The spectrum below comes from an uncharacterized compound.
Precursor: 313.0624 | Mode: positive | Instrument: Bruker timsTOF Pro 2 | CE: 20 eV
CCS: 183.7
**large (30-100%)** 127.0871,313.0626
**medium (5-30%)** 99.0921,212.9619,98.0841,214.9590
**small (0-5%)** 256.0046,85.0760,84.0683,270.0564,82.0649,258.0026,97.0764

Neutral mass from [M+H]+: 313.0624 - 1.0073 = 312.0551 Da.
Formula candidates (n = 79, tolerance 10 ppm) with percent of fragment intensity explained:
C8H11ClF2N6O3 +0.6 ppm, 95%
C10H17ClN2O5S +1.5 ppm, 95%
C9H17N2O6PS +2.0 ppm, 95%
C13H14Cl2N4O +2.1 ppm, 95%
Tie-break: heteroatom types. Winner C13H14Cl2N4O (+2.1 ppm, RDBE 8); runner-up C8H11ClF2N6O3 needs more element kinds.
Assigned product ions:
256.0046 C10H8Cl2N3O+, loss of C3H7N
212.9619 C8H3Cl2N2O+, loss of C5H12N2
99.0921 C5H11N2+, loss of C8H4Cl2N2O
98.0841 C5H10N2+, loss of C8H5Cl2N2O
The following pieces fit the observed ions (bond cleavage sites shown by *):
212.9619 *c1nc(-c2cc(Cl)cc(Cl)c2)no1
99.0921 *N1CCN(C)CC1
98.0841 *N1CCN(C)CC1
The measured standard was 1-[3-(3,5-dichlorophenyl)-1,2,4-oxadiazol-5-yl]-4-methylpiperazine (C13H14Cl2N4O), SMILES CN1CCN(c2nc(-c3cc(Cl)cc(Cl)c3)no2)CC1.
